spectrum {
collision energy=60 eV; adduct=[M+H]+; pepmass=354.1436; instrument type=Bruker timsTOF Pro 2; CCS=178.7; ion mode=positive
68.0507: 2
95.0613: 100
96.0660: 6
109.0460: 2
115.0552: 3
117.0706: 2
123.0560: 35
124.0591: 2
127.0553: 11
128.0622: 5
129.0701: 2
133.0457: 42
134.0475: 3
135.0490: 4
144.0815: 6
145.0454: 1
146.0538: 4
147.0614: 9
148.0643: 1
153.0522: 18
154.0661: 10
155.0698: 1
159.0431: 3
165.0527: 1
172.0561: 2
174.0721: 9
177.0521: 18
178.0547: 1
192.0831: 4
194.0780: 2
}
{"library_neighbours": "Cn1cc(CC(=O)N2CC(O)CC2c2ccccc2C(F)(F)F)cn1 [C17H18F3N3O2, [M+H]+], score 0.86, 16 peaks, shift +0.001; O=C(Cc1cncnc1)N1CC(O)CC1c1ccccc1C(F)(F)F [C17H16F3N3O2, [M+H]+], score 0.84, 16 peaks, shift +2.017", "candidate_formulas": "C17H18F3N3O2 (+3.4 ppm), C19H19N3O4 (-3.5 ppm), C13H25Cl2N5O2 (-6.2 ppm), C12H21F2N5O3S (+8.5 ppm), C14H27NO5S2 (+9.2 ppm); 66 CHNOPSFCl formulas within 10 ppm", "formula": "C17H18F3N3O2", "precursor_ion": "C17H19F3N3O2+", "smiles": "Cn1nccc1CC(=O)N1CC(O)CC1c1ccccc1C(F)(F)F", "name": "1-{4-hydroxy-2-[2-(trifluoromethyl)phenyl]pyrrolidin-1-yl}-2-(1-methyl-1H-pyrazol-5-yl)ethan-1-one"}
